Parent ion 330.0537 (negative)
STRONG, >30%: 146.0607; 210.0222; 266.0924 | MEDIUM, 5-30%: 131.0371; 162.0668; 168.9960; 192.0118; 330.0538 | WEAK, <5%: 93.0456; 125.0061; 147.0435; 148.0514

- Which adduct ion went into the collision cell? [M-H]-
- MONOISOTOPIC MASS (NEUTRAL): 331.0627
- Which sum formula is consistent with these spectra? C15H13N3O4S
- Label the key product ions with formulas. 266.0924 C15H12N3O2-, 210.0222 C9H8NO3S-, 146.0607 C9H8NO-
- Contained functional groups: amide; sulfonamide; benzene ring; pyridine
- What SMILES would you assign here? CN1C(C(=O)Nc2ccccn2)=C(O)c2ccccc2S1(=O)=O
- Known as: piroxicam
- Instrument: Orbitrap ID-X
- CE: 20% (normalized)
